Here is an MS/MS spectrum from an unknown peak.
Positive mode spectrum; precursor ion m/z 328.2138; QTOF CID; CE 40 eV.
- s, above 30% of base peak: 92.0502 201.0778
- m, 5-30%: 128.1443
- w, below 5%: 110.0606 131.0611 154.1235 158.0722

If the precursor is [M+H]+, then M = 328.2138 - 1.0073 = 327.2065 Da.
Of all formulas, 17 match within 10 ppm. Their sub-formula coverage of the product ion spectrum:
C15H26FN5O2 -1.6 ppm, 100%
C18H25N5O +1.9 ppm, 100%
C16H30N3O2P -3.2 ppm, 99%
C18H33NS2 +3.3 ppm, 97%
C17H30ClN3O -3.7 ppm, 99%
Rather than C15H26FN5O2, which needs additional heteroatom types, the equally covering C18H25N5O is selected (+1.9 ppm, RDBE 9).
Main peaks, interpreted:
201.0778 C10H9N4O+, loss of C8H17N
128.1443 C8H18N+, loss of C10H8N4O
92.0502 C6H6N+, loss of C12H20N4O
The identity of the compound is CC(C)CC1CCN(C(=O)Nc2ccnn2Cc2ccccn2)C1, formula C18H25N5O.
